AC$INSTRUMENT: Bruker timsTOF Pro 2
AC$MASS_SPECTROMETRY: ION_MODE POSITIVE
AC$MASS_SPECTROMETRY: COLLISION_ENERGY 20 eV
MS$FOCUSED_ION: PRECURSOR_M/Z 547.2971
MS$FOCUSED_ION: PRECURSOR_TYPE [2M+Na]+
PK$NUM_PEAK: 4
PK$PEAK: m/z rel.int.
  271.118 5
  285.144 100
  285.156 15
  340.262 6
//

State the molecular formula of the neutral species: C12H18N6O
